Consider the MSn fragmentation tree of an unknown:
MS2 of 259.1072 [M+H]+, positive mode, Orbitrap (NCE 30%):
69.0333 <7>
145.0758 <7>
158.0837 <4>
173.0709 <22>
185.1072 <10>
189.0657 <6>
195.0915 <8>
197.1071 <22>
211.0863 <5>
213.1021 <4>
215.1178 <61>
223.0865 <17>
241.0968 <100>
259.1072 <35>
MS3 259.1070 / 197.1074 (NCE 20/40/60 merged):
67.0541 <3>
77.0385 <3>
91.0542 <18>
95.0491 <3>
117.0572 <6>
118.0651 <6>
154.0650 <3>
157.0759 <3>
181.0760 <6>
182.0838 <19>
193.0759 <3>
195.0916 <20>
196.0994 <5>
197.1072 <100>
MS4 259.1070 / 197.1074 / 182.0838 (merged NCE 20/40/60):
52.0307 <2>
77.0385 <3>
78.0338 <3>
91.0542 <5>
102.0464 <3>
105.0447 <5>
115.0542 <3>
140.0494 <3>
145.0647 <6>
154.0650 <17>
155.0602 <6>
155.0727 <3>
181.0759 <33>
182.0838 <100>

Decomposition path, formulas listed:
C14H15N2O3+, minus CH2O3 gives C13H13N2+, minus CH3 gives C12H10N2+
Formula: C14H14N2O3
Smiles: C1COC(c2nccn2-c2ccccc2)C1C(=O)O
